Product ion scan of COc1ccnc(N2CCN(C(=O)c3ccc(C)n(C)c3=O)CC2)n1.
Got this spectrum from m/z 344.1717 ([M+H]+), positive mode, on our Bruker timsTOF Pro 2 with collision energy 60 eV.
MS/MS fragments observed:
92.0508	23
94.0665	5
107.0377	2
120.0455	12
122.0612	4
150.0559	100
